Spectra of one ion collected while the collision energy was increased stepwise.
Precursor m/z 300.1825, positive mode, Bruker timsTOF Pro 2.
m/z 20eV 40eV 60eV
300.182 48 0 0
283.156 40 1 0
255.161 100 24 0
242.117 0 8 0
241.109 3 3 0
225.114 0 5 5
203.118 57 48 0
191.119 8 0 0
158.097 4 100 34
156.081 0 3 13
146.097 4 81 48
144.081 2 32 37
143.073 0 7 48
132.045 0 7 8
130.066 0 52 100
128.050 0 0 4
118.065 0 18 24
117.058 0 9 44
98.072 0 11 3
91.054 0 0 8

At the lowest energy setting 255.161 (C15H19N4+) is the base peak; at the highest, 130.066 (C9H8N+) is.
Note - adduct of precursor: [M+H]+. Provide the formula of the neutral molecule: C16H21N5O. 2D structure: CCc1nc(CN2c3ccccc3C(C(N)=O)CC2C)n[nH]1.
